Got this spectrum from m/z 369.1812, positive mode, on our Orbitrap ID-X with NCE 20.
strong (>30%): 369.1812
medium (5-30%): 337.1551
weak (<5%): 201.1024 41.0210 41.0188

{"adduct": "[M+H]+", "neutral_mass": "368.1736", "formula": "C21H24N2O4", "fragments": "337.1551 C20H21N2O3+", "rdbe": "11", "class": "Organoheterocyclic compounds > Indolizidines", "smiles": "O=C(OC)C1=COC(C)C2CN3CCC4(C(=O)Nc5ccccc54)C3CC12", "name": "Uncarine A", "main_family": "Rubiaceae"}
